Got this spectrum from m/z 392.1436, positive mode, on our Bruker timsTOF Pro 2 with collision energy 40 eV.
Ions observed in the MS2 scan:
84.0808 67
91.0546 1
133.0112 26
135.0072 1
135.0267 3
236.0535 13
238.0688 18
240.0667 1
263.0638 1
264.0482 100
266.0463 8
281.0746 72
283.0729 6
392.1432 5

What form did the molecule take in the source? [M+H]+
Molecular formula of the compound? C22H21N3O2S
Compound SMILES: O=C(NC1CCCCNC1=O)c1sc(-c2ccccc2)nc1-c1ccccc1
